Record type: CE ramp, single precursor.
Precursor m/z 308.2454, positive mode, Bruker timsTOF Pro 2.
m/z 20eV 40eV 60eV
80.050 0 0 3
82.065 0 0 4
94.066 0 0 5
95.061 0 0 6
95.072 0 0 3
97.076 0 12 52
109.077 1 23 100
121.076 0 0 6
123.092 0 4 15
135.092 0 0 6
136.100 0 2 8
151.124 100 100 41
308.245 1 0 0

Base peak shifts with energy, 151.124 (C9H15N2+) first, then 109.077 (C6H9N2+) at the top of the ramp.
1. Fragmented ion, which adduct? [M+H]+
2. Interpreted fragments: 151.124 C9H15N2+; 123.092 C7H11N2+; 109.077 C6H9N2+; 97.076 C5H9N2+
3. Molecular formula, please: C16H29N5O
4. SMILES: CN(C)C(=O)N1CCN(Cc2cn(C)nc2C(C)(C)C)CC1
